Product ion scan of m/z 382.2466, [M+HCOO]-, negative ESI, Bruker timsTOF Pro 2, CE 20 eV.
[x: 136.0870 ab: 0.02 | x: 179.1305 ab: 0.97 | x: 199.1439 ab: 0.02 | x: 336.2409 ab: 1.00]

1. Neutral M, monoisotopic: 337.2478
2. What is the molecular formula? C17H31N5O2
3. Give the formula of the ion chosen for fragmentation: C18H32N5O4-
4. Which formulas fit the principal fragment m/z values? 336.2409 C17H30N5O2-; 179.1305 C9H15N4-
5. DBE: 5
6. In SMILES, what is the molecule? CCC(CC)(CNC(=O)N1CCn2c(C(C)C)nnc2C1C)OC
7. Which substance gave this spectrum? N-(2-ethyl-2-methoxybutyl)-8-methyl-3-(propan-2-yl)-5H,6H,7H,8H-[1,2,4]triazolo[4,3-a]pyrazine-7-carboxamide
